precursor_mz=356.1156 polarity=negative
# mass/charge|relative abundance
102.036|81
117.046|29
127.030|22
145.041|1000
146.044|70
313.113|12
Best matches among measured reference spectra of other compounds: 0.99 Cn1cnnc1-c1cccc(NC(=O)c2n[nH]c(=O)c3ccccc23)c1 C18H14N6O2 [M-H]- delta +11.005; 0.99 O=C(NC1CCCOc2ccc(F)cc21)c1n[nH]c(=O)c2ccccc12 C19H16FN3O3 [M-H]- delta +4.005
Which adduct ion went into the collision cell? [M-H]-
Possible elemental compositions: C20H15N5O2 (+0.8 ppm), C15H18F3N5S (-1.7 ppm), C13H21F2NO8 (-1.8 ppm), C11H24ClN5O4S (-2.5 ppm); 72 CHNOPSFCl formulas within 10 ppm
So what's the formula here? C20H15N5O2
Write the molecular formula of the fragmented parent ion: C20H14N5O2-
Peak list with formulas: 145.041 C8H5N2O-; 102.036 C7H4N-
Key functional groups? amide, benzene ring, pyrimidine
Structure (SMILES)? Cc1nccc(-c2cccc(NC(=O)c3n[nH]c(=O)c4ccccc34)c2)n1
Instrument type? Bruker timsTOF Pro 2
Collision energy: 40 eV
CCS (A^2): 194.8
